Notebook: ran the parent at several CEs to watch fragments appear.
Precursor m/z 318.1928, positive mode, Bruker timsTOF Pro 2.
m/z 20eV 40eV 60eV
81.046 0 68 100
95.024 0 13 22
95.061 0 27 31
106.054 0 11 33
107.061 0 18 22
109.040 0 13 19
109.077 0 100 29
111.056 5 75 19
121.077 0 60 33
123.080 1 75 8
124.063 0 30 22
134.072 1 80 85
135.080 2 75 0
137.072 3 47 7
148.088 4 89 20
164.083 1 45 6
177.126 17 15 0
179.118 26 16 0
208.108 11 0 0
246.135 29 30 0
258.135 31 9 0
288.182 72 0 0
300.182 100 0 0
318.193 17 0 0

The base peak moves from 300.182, C16H22N5O+, at the lowest energy to 81.046, C4H5N2+, at the highest.
Adduct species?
[M+H]+
Annotate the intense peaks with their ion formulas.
300.182 C16H22N5O+, 288.182 C15H22N5O+, 258.135 C13H16N5O+, 246.135 C12H16N5O+, 208.108 C10H14N3O2+, 179.118 C10H15N2O+, 164.083 C8H10N3O+, 148.088 C8H10N3+
Assigned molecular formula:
C16H23N5O2
What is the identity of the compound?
(2S,3S)-N-[(2-methoxypyrimidin-4-yl)methyl]-2-[1-(propan-2-yl)-1H-pyrazol-5-yl]oxolan-3-amine
Structure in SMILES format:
COc1nccc(CNC2CCOC2c2ccnn2C(C)C)n1
